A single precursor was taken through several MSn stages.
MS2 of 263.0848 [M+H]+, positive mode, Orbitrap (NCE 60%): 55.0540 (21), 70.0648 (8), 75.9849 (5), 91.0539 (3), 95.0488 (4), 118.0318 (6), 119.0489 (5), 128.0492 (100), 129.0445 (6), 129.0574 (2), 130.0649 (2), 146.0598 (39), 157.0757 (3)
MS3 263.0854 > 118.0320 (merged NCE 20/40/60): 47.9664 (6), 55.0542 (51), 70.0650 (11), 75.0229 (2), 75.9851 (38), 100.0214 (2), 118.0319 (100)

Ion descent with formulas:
C13H15N2O2S+ -(C9H7NO)-> C4H8NOS+
{"formula": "C13H14N2O2S", "smiles": "O=S(=O)(c1ccc2ccccc2n1)N1CCCC1"}
